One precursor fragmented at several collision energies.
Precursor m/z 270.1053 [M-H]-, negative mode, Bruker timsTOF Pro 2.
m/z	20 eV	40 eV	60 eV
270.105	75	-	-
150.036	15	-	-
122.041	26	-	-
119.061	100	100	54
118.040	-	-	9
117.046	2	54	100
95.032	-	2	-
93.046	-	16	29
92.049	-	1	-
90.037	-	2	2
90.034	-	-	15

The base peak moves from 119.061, C7H7N2-, at the lowest energy to 117.046, C7H5N2-, at the highest.
{"fragments": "150.036 C8H5FNO-, 122.041 C7H5FN-, 119.061 C7H7N2-, 117.046 C7H5N2-, 93.046 C5H5N2-, 90.034 C6H4N-", "formula": "C15H14FN3O", "smiles": "O=C(NCc1ccc(F)cc1)c1cncnc1C1CC1"}
